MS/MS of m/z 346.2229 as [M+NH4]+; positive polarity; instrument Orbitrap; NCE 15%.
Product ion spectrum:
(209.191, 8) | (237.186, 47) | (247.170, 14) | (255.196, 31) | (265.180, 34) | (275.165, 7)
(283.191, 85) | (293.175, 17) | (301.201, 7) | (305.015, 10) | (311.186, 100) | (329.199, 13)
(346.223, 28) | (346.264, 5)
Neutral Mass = 328.1886
Precursor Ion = C17H32NO6+
Formula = C17H28O6
Rdbe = 4
Smiles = CCCCCCCCCCC(C(=O)O)C1(C(=O)O)CCC(=O)O1
Name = Spiculisporic acid
